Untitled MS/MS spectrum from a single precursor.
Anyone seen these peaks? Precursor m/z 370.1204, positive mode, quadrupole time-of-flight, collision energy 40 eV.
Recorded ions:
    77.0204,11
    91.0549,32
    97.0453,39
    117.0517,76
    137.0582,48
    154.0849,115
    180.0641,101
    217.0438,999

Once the [M+H]+ adduct is accounted for, M = 370.1204 - 1.0073 = 369.1131 Da.
Only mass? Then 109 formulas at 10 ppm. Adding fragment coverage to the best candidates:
C12H16FN9O2S -0.1 ppm, 100%
C14H19F4N3O2S -0.8 ppm, 100%
C13H22Cl2FN5O2 -0.9 ppm, 100%
C19H16FN3O4 +1.7 ppm, 100%
C17H18F3N3OS +2.3 ppm, 100%
Coverage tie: C17H18F3N3OS and C19H16FN3O4. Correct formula C17H18F3N3OS, mass error +2.3 ppm, RDBE 9.
Assigned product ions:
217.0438 C11H9N2OS+, loss of C6H10F3N
180.0641 C7H9F3NO+, loss of C10H10N2S
154.0849 C6H11F3N+, loss of C11H8N2OS
137.0582 C6H8F3+, loss of C11H11N3OS
117.0517 C6H7F2+, loss of C11H12FN3OS
97.0453 C6H6F+, loss of C11H13F2N3OS
For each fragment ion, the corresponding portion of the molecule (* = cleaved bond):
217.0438 *C(=O)Nc1ncc(Cc2ccccc2)s1
180.0641 *C(=O)N1CCCC(C(F)(F)F)C1
154.0849 *N1CCCC(C(F)(F)F)C1
137.0582 *CCCC(C*)C(F)(F)F
Structure: O=C(Nc1ncc(Cc2ccccc2)s1)N1CCCC(C(F)(F)F)C1 (C17H18F3N3OS).
